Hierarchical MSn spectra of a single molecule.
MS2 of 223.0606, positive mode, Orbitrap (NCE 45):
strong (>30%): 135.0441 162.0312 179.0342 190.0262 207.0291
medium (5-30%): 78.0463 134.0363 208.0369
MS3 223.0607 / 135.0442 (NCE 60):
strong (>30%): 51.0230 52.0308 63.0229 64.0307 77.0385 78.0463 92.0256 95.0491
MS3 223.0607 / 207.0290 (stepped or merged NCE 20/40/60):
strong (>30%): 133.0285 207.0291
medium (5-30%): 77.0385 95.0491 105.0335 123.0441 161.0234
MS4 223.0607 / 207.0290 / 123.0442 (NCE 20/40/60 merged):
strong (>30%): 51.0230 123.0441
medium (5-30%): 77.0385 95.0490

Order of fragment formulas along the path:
C11H11O5+, minus C3H4O3 gives C8H7O2+
C11H11O5+, minus CH4 gives C10H7O5+
ADDUCT: [M+H]+
FORMULA: C11H10O5
NP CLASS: Shikimates and Phenylpropanoids > Coumarins > Simple coumarins
SMILES: COc1cc2ccc(=O)oc2c(OC)c1O
NAME: Isofraxidin
REPORTED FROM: Eleutherococcus senticosus, Artemisia minor, Artemisia annua, Toona ciliata, among others
